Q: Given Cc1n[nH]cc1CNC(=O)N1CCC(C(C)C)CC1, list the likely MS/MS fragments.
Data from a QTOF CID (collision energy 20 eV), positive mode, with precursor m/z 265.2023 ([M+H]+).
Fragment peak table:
| m/z | rel. int. |
|---|---|
| 83.0608 | 47 |
| 95.0609 | 21 |
| 126.1283 | 24 |
| 138.0664 | 38 |
| 154.1232 | 100 |
| 171.1497 | 25 |
| 183.1496 | 75 |
| 265.2030 | 99 |
